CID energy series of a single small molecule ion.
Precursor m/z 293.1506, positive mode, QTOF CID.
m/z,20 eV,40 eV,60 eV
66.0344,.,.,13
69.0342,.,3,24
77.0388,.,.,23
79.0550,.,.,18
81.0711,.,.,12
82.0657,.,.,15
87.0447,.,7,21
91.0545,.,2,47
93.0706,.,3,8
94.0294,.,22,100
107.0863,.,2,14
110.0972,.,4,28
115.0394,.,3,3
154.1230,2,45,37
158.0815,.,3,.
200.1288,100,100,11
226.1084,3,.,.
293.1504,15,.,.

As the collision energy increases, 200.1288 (C10H18NO3+) gives way to 94.0294 (C5H4NO+) as the dominant ion.
Which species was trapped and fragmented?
[M+H]+
Determine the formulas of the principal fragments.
200.1288 C10H18NO3+; 154.1230 C9H16NO+; 110.0972 C7H12N+; 107.0863 C8H11+; 94.0294 C5H4NO+; 91.0545 C7H7+; 87.0447 C4H7O2+; 82.0657 C5H8N+
Which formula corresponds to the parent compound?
C15H20N2O4
Structure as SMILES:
O=C(O)C1CCC(C2CCN(C(=O)c3ccc[nH]3)CC2)O1
